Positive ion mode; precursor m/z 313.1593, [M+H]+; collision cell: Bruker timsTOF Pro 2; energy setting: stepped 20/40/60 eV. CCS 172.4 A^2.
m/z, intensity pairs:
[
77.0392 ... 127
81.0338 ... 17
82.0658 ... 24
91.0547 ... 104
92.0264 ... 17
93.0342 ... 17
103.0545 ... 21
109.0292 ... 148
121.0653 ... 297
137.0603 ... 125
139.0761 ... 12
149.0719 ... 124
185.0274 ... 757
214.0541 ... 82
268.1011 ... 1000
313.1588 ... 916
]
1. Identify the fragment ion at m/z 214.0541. C9H12NO3S+
2. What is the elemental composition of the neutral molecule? C15H24N2O3S
3. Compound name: 1-(4-ethoxybenzenesulfonyl)-N,N-dimethylpiperidin-3-amine
4. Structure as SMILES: CCOc1ccc(S(=O)(=O)N2CCCC(N(C)C)C2)cc1
